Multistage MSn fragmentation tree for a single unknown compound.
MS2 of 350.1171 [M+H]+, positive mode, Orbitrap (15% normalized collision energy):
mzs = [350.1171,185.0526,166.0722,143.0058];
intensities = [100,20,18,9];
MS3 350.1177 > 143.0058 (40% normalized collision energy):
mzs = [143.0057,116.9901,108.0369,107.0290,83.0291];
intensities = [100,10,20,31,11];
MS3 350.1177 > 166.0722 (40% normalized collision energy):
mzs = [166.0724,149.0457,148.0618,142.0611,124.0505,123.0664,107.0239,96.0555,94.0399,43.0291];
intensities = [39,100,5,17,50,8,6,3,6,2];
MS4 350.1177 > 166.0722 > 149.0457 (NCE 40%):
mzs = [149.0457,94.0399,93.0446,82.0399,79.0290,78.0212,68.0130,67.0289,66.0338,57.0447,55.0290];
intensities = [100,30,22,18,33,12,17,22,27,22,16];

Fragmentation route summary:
C16H18ClFN5O+ -(C9H13N5O)-> C7H5ClF+
C16H18ClFN5O+ -(C10H10ClF)-> C6H8N5O+ -(H3N)-> C6H5N4O+
1. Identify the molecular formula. C16H17ClFN5O
2. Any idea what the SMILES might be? C(C)(C)C(Nc1nc2c(cnn2C)c(=O)[nH]1)c1ccc(Cl)cc1F
